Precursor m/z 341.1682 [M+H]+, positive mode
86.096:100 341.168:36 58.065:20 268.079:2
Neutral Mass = 340.1609
Formula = C20H24N2OS
Precursor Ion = C20H25N2OS+
Class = Benzothiazines / Phenothiazines
Smiles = c1cccc2c1N(CCCN(C)C)c1cc(C(=O)CC)ccc1S2
Name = Propionylpromazine
Instrument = Orbitrap ID-X
Collision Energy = NCE 20
